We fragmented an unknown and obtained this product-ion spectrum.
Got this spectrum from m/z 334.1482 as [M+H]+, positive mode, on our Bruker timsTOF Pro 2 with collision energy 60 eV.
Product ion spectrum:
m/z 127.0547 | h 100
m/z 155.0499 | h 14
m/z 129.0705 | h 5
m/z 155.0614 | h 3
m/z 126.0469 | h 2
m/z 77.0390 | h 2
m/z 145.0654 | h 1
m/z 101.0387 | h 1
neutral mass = 333.1399
precursor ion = C18H24NO3S+
fragments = 155.0499 C11H7O+; 129.0705 C10H9+; 127.0547 C10H7+
formula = C18H23NO3S
rdbe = 8
groups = amide; sulfone; benzene ring
name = N-(2-ethyl-2-methanesulfonylbutyl)naphthalene-2-carboxamide
smiles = CCC(CC)(CNC(=O)c1ccc2ccccc2c1)S(C)(=O)=O
